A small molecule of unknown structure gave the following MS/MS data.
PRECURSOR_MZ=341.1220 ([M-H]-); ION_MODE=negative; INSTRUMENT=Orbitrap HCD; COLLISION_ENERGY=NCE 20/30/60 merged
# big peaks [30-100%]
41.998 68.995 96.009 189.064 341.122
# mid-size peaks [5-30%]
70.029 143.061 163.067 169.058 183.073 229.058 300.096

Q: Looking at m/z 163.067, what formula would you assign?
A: C9H8FN2-
Q: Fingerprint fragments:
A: 41.998 = cyanate
Q: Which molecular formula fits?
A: C15H17F3N4O2
Q: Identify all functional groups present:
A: amide; pyrazole; trifluoromethyl
Q: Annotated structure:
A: Cc1cc(CNC(=O)Cn2nc(C(F)(F)F)c3c2CCCC3)on1
